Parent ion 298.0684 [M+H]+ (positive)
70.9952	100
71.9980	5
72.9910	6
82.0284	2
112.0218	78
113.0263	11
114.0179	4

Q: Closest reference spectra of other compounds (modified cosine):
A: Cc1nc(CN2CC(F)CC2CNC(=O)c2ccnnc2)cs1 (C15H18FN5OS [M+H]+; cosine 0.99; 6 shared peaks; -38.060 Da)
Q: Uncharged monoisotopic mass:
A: 297.0606
Q: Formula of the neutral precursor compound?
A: C12H15N3O2S2
Q: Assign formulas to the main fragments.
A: 112.0218 C5H6NS+, 70.9952 C3H3S+
Q: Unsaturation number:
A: 7
Q: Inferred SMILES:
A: o1nc(C)cc1NC(=O)C(C)SCc1csc(C)n1
Q: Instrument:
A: Bruker timsTOF Pro 2
Q: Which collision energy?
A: 60 eV
Q: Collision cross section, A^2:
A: 162.9
